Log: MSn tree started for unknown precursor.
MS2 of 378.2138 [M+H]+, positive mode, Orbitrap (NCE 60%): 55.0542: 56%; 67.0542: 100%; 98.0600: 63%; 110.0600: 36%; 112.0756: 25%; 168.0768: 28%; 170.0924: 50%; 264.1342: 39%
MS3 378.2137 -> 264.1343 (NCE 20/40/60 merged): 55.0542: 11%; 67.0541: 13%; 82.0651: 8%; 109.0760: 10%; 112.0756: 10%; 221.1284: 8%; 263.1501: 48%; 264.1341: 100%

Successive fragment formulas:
C18H28N5O4+ -(C5H10N2O)-> C13H18N3O3+
What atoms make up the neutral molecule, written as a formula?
C18H27N5O4
Candidate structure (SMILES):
O=C(C1CCN(C(=O)N2CCCC2)CC1)N1CCC(c2n[nH]c(=O)o2)CC1
